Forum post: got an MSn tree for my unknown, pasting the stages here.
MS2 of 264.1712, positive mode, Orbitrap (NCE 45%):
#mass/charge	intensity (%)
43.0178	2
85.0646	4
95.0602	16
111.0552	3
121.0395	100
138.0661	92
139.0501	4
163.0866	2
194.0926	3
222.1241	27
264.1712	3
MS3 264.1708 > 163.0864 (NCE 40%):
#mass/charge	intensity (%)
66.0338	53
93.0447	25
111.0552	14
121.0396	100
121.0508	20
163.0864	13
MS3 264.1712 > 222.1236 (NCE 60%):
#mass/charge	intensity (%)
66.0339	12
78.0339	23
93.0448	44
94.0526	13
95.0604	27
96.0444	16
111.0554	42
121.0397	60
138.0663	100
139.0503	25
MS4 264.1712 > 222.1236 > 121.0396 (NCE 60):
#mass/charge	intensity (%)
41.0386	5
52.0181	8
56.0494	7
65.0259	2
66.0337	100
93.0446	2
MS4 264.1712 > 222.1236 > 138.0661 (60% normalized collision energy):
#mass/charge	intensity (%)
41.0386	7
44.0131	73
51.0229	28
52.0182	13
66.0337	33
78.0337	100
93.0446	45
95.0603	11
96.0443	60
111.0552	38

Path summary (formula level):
C14H22N3O2+ -(C5H11NO)-> C9H11N2O+
C14H22N3O2+ -(C3H6)-> C11H16N3O2+ -(C5H11NO)-> C6H5N2O+
C14H22N3O2+ -(C3H6)-> C11H16N3O2+ -(C5H8O)-> C6H8N3O+
Which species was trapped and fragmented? [M+H]+. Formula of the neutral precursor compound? C14H21N3O2. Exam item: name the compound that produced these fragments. N-(3-methyloxolan-3-yl)-6-[(propan-2-yl)amino]pyridine-3-carboxamide. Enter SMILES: CC(C)Nc1ccc(C(=O)NC2(C)CCOC2)cn1.
